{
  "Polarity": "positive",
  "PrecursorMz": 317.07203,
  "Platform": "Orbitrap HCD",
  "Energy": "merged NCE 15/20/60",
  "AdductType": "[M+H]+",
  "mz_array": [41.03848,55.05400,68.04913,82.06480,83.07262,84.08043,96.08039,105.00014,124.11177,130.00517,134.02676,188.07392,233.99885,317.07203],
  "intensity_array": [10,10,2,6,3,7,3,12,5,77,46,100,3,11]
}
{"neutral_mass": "316.0648", "precursor_ion": "C13H18ClN2O3S+", "diagnostic_ions": "84.08043 = tetrahydropyridinium (piperidine type)", "formula": "C13H17ClN2O3S", "smiles": "O=S(=O)(C1CC1)N1CCC(Oc2ccncc2Cl)CC1"}
